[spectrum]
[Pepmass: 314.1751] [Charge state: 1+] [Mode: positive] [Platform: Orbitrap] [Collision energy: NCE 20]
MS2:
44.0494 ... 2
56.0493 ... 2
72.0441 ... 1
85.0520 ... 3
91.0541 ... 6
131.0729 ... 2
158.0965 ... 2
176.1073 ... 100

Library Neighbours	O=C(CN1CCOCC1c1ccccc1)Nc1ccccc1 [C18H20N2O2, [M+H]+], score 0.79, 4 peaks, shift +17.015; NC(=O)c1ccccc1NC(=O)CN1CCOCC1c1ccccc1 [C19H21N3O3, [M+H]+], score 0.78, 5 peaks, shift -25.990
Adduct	[M+H]+
Candidate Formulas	C19H23NO3 (+0.1 ppm), C10H25FN5O3P (-0.3 ppm), C17H25F2NS (+0.8 ppm), C11H27N3O5S (+2.2 ppm), C14H24ClN5O (+2.8 ppm); 14 CHNOPSFCl formulas within 5 ppm
Formula	C19H23NO3
Fragments	176.1073 C11H14NO+; 91.0541 C7H7+; 85.0520 C4H7NO+
Name	Reboxetine
Smiles	CCOc1ccccc1OC(c1ccccc1)C1CNCCO1
